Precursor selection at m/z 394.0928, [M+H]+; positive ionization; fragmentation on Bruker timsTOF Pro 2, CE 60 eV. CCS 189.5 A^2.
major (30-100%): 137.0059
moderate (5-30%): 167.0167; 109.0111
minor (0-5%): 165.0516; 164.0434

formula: C19H17F2NO4S
groups: carboxylic acid; amide; benzene ring; pyrrolidine; thiophene; aryl fluoride
smiles: O=C(O)C1CN(C(=O)c2cc3c(s2)CCOC3)CC1c1ccc(F)cc1F
